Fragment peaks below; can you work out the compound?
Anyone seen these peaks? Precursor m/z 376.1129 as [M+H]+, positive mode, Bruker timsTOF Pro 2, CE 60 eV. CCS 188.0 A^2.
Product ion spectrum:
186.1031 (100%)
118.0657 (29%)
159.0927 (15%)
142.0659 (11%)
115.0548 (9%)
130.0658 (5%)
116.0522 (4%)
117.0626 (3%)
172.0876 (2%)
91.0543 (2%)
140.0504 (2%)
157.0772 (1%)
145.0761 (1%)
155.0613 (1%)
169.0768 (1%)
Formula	C18H18FN3O3S
Smiles	c1(NS(=O)(=O)c2ccc(OC)c(F)c2)cc(-c2ccccc2C)nn1C
Name	3-fluoro-4-methoxy-N-[1-methyl-3-(2-methylphenyl)-1H-pyrazol-5-yl]benzene-1-sulfonamide
